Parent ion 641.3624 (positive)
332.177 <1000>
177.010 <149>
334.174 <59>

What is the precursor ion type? [2M+Na]+
Which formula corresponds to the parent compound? C16H27N3OS
Interpreted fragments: 332.177 C16H27N3NaOS+; 177.010 C6H6N2NaOS+
Proposed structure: CC(C)CC1(C)CCN(C(=O)NC(C)c2nccs2)CC1
Name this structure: 4-methyl-4-(2-methylpropyl)-N-[1-(1,3-thiazol-2-yl)ethyl]piperidine-1-carboxamide
Instrument: Bruker timsTOF Pro 2
Which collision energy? 60 eV
CCS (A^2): 265.3
